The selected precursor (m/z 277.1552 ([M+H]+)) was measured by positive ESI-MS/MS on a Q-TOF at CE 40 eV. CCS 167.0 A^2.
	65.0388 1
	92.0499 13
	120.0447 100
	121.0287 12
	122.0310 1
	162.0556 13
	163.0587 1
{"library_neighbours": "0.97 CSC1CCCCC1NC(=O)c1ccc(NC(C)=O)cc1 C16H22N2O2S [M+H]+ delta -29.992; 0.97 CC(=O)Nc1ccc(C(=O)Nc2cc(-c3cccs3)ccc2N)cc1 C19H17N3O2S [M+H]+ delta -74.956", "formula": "C15H20N2O3", "fragments": "162.0556 C9H8NO2+, 120.0447 C7H6NO+, 92.0499 C6H6N+", "groups": "amide; benzene ring; morpholine", "smiles": "CC(=O)Nc1ccc(C(=O)N2C(C)COCC2C)cc1"}
